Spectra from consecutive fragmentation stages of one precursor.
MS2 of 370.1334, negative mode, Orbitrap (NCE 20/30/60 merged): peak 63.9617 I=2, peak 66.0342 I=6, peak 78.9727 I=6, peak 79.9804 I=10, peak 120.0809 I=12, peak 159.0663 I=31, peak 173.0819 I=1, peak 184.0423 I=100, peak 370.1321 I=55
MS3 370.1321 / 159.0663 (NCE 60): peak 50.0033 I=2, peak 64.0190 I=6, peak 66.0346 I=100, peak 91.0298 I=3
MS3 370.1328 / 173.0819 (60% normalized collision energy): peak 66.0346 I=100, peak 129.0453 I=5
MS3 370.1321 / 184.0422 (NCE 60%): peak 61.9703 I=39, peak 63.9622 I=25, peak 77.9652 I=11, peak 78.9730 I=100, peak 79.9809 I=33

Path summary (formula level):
C18H20N5O2S-, minus C9H11NO2S gives C9H9N4-
C18H20N5O2S-, minus C12H12NO gives C6H8N4OS-
ADDUCT	[M-H]-
FORMULA	C18H21N5O2S
SMILES	Cc1ccc(C)cc1S(=O)(=O)NCCNc1ccc(-n2cccc2)nn1
